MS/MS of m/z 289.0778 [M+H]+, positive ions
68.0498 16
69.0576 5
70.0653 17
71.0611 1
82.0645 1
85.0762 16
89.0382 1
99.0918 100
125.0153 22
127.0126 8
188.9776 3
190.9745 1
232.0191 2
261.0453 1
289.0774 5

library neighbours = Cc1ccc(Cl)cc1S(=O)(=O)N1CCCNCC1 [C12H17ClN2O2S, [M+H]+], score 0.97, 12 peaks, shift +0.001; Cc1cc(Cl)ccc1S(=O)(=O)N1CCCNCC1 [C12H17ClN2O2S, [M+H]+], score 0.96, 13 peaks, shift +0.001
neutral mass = 288.0699
formula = C12H17ClN2O2S
fragments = 188.9776 C7H6ClO2S+; 125.0153 C7H6Cl+; 99.0918 C5H11N2+; 85.0762 C4H9N2+; 70.0653 C4H8N+; 69.0576 C4H7N+; 68.0498 C4H6N+
rdbe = 5
name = 1-(3-chloro-2-methylbenzenesulfonyl)-1,4-diazepane
smiles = S(=O)(=O)(c1cccc(Cl)c1C)N1CCCNCC1
instrument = Bruker timsTOF Pro 2
collision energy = 40 eV
ccs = 163.0
